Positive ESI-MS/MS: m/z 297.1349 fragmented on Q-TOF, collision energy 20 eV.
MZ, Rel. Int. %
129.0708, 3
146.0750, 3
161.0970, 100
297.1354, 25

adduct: [M+H-CH3OH]+
formula: C17H20N4O3
fragments: 161.0970 C11H13O+
rdbe: 10
smiles: COc1ccc(C(NC(=O)Nc2cncnc2OC)C2CC2)cc1
